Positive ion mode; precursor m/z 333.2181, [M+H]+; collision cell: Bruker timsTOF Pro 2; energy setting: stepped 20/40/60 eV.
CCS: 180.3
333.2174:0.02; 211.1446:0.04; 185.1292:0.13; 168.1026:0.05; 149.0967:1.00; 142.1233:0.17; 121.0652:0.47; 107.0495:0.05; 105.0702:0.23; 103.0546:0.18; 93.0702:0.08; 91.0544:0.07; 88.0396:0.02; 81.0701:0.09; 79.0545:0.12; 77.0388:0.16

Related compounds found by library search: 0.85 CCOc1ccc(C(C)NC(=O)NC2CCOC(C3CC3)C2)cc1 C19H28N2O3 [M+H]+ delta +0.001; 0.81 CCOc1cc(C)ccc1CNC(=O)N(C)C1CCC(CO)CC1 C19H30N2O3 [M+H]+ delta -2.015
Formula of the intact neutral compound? C19H28N2O3
Which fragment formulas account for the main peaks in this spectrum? 149.0967 C10H13O+; 142.1233 C8H16NO+; 121.0652 C8H9O+; 105.0702 C8H9+; 103.0546 C8H7+
SMILES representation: CCOc1ccccc1C(C)NC(=O)N1CCOCC2(CCC2)C1
